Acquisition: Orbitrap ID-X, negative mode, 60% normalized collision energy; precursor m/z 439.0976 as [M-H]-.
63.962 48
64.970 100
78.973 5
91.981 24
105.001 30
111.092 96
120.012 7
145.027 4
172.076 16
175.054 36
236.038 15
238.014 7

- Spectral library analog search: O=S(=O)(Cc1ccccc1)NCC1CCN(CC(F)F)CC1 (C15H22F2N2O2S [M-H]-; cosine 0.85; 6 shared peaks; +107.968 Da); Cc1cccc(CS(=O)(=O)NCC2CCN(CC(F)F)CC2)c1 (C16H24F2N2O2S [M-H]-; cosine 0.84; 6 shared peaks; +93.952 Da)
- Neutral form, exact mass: 440.1051
- Formula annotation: C17H23F3N2O4S2
- State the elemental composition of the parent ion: C17H22F3N2O4S2-
- Proposed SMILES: O=S(=O)(Cc1ccc(C(F)(F)F)cc1)NCC1CCN(S(=O)(=O)C2CC2)CC1
